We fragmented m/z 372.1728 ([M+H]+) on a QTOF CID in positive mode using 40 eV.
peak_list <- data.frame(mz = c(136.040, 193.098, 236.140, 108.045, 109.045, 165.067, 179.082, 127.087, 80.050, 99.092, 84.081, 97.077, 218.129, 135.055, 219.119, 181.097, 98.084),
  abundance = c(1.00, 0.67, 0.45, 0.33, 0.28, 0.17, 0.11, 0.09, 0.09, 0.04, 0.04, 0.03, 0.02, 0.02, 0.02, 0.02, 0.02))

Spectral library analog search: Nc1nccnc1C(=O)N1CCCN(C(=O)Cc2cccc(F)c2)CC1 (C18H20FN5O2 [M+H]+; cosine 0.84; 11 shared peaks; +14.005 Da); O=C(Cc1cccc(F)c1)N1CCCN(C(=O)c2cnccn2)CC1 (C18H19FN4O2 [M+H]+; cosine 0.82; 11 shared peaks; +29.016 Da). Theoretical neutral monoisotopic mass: 371.1645. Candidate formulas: C12H24ClF2N7O2 (+1.9 ppm), C20H22FN3O3 (+2.7 ppm), C19H30ClNO2S (-8.2 ppm); 70 CHNOPSFCl formulas within 10 ppm. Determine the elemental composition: C20H22FN3O3. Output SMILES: c1nc(C(=O)N2CCCN(C(=O)Cc3cccc(F)c3)CC2)c(C2CC2)o1.
